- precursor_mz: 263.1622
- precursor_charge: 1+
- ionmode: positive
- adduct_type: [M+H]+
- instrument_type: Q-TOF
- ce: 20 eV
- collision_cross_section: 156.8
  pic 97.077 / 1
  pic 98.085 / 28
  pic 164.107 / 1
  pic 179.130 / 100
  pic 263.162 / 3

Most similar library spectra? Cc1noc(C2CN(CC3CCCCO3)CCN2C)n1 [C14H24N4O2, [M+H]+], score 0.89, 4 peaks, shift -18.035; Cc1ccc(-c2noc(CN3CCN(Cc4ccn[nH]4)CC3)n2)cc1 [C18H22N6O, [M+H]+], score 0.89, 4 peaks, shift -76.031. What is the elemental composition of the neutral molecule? C12H18N6O. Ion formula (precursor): C12H19N6O+. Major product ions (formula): 179.130 C9H15N4+, 98.085 C5H10N2+. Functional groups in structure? tertiary amine, piperazine, pyrazole. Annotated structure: Cc1noc(C2CN(Cc3cc[nH]n3)CCN2C)n1. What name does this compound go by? 1-methyl-2-(3-methyl-1,2,4-oxadiazol-5-yl)-4-[(1H-pyrazol-3-yl)methyl]piperazine.
